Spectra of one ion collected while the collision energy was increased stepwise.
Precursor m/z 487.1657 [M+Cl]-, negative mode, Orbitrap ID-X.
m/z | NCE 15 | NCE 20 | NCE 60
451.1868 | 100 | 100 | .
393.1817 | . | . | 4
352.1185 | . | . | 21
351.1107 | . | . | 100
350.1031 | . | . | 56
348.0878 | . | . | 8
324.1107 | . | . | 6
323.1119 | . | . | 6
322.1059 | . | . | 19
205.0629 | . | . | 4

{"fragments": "451.1868 C26H23N6O2-; 350.1031 C21H12N5O-", "formula": "C26H24N6O2", "class": "Diazanaphthalenes / Benzodiazines", "smiles": "c1(-c2cccc(OCC(=O)NC(C)C)c2)nc(Nc2ccc3[nH]ncc3c2)c2ccccc2n1"}
